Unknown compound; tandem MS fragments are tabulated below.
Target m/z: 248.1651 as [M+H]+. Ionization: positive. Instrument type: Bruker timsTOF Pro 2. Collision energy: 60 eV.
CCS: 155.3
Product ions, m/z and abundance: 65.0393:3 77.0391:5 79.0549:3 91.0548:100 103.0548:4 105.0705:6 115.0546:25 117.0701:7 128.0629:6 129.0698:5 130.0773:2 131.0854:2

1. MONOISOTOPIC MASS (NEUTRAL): 247.1572
2. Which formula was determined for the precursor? C15H22NO2+
3. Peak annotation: 117.0701 C9H9+, 115.0546 C9H7+, 91.0548 C7H7+
4. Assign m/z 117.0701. C9H9+
5. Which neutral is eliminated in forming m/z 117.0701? C6H13NO2
6. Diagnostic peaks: 91.0548 = benzyl/tropylium; 77.0391 = phenyl
7. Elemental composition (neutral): C15H21NO2
8. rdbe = 6
9. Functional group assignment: carboxylic acid; tertiary amine; benzene ring; pyrrolidine
10. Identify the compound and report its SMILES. CCC(c1ccccc1)C1CCCN1CC(=O)O
